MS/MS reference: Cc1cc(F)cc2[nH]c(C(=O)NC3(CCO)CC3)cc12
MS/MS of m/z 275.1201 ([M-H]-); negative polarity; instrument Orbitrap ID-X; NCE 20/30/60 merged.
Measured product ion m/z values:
| m/z (Th) | Relative | ion |
| ---: | ---: | ---: |
| 41.9981 | 5 | CNO- |
| 144.0454 | 7 | C9H6NO- |
| 147.0487 | 5 | C9H6FN- |
| 148.0566 | 100 | C9H7FN- |
| 245.1092 | 76 | C14H14FN2O- |
| 257.1093 | 4 | C15H14FN2O- |
| 275.1196 | 76 | C15H16FN2O2- |
